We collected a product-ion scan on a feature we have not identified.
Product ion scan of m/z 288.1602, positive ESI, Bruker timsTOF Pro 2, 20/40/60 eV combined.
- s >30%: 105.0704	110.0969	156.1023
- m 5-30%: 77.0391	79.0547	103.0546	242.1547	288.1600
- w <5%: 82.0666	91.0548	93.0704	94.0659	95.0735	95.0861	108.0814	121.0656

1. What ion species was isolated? [M+H]+
2. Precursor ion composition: C17H22NO3+
3. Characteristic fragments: 77.0391 = phenyl
4. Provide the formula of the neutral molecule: C17H21NO3
5. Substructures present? carboxylic acid; amide; benzene ring
6. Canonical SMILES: Cc1ccccc1CC(=O)N1CC2(CCCC2)C1C(=O)O
7. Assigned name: 2-[2-(2-methylphenyl)acetyl]-2-azaspiro[3.4]octane-1-carboxylic acid
